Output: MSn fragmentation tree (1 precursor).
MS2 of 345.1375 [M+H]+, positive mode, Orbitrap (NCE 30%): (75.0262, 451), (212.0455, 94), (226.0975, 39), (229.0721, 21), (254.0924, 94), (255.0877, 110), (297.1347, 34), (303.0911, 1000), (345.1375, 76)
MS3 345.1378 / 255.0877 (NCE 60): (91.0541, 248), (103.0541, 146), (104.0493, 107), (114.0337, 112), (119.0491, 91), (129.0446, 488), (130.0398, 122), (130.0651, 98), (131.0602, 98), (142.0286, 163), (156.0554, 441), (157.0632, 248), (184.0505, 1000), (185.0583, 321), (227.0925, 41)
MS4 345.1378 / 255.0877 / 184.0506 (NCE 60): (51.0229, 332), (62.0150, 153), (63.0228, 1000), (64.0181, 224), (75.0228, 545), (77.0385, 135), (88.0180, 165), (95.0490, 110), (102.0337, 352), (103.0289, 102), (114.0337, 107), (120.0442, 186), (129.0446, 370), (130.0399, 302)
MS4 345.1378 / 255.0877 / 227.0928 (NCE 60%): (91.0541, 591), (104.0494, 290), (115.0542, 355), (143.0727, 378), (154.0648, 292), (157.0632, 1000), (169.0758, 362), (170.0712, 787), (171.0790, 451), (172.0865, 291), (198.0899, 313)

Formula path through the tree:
C17H21N4O2S+, minus C4H10S gives C13H11N4O2+, minus C3H5NO gives C10H6N3O+
C17H21N4O2S+, minus C4H10S gives C13H11N4O2+, minus CO gives C12H11N4O+
Write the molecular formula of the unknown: C17H20N4O2S. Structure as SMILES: CSCCNC(=O)c1cc(-c2ccco2)nc2c1cnn2C(C)C.
